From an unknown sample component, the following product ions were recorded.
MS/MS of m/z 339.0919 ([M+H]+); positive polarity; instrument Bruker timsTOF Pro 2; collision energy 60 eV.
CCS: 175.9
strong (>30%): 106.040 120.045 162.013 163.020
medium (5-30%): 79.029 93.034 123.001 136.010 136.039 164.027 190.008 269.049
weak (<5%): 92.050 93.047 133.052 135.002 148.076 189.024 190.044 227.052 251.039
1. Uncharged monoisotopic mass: 338.0837
2. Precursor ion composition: C17H15N4O2S+
3. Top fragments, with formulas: 269.049 C13H9N4OS+; 164.027 C7H6N3S+; 162.013 C7H4N3S+; 136.010 C6H4N2S+; 123.001 C5H3N2S+; 120.045 C7H6NO+; 93.034 C6H5O+; 79.029 C4H3N2+
4. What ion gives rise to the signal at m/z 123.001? C5H3N2S+
5. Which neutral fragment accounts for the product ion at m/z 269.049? C4H6O
6. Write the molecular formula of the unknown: C17H14N4O2S
7. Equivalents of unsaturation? 13
8. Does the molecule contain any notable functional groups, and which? amide; benzene ring; thiazole; pyrimidine
9. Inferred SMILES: c12ccccc1N(C(=O)c1cnc(-c3ncccn3)s1)C(C)CO2
